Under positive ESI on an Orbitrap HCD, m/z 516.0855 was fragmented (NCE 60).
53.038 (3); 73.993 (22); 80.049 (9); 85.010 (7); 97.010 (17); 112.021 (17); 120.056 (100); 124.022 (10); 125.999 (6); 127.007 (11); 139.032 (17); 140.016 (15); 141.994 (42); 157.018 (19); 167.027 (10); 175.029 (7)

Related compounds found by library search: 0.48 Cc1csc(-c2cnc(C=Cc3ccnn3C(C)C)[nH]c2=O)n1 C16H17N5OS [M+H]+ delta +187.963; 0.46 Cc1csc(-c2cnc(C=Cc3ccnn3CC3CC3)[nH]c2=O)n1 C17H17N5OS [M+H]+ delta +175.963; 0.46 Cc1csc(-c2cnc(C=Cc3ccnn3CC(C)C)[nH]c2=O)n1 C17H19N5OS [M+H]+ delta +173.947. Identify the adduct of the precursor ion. [M]+. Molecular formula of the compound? C19H18N9O5S2+. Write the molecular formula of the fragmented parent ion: C19H18N9O5S2+. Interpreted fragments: 157.018 C4H5N4OS+, 141.994 C3H2N4OS+, 120.056 C6H6N3+. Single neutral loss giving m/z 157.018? C15H13N5O4S. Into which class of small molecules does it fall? Organoheterocyclic compounds > Lactams > Beta lactams. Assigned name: Cefozopran. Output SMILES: CON=C(C(=O)NC1C(=O)N2C(C(=O)O)=C(C[n+]3ccn4ncccc43)CSC12)c1nsc(N)n1.
